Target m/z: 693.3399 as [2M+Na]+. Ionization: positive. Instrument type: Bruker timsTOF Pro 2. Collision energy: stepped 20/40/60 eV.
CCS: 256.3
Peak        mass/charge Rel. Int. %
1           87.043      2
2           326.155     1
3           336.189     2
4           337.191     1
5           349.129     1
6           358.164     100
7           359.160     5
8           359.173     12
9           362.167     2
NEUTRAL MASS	335.1746
FORMULA	C19H21N5O
PRECURSOR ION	C38H42N10NaO2+
FRAGMENTS	358.164 C19H21N5NaO+
RDBE	12
